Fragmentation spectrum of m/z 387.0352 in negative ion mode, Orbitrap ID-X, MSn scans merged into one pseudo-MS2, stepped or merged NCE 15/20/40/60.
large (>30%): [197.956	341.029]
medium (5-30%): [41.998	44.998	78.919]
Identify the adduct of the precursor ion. [M+HCOO]-
Formula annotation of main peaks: 341.029 C17H14BrN2O-, 197.956 C7H5BrNO-, 78.919 Br-, 41.998 CNO-
The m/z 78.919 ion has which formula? Br-
What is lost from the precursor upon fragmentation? CH2O2 (formic acid from the adduct) to 341.029
Assigned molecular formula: C17H15BrN2O
Groups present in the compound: amide; benzene ring; indole; aryl bromide
Structure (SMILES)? Cc1cc2cc(CNC(=O)c3ccc(Br)cc3)ccc2[nH]1
Can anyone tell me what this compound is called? 4-bromo-N-[(2-methyl-1H-indol-5-yl)methyl]benzamide
